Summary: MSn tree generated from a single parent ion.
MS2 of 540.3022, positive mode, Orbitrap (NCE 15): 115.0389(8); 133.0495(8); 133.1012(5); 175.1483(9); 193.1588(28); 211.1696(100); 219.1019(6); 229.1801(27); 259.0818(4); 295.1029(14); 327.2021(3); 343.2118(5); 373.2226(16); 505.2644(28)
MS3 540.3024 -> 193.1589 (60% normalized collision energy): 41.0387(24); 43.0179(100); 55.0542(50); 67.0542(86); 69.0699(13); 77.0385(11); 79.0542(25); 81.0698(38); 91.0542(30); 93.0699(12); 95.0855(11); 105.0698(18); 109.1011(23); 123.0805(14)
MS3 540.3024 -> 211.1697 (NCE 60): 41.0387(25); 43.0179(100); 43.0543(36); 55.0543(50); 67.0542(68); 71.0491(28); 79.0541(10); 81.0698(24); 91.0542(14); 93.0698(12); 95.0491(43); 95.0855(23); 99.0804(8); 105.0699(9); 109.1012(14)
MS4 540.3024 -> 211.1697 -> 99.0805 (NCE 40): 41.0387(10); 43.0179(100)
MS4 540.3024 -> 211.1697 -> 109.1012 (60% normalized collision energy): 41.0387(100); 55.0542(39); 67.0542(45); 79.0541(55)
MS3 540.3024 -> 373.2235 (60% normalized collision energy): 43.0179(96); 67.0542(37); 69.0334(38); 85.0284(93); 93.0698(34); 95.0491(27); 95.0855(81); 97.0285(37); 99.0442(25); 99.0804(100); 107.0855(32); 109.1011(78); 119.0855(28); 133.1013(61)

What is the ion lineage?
C24H46NO12+ -(C11H25NO11)-> C13H21O+
C24H46NO12+ -(C11H23NO10)-> C13H23O2+ -(C7H12O)-> C6H11O+
C24H46NO12+ -(C11H23NO10)-> C13H23O2+ -(C5H10O2)-> C8H13+
C24H46NO12+ -(C5H13NO5)-> C19H33O7+
{"adduct": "[M+NH4]+", "formula": "C24H42O12", "class": "Organic oxygen compounds > Organooxygen compounds > Carbohydrates and carbohydrate conjugates", "smiles": "CC1CCC2(O1)C(C)(C)CC(OC1OC(COC3OCC(O)(CO)C3O)C(O)C(O)C1O)CC2(C)O"}
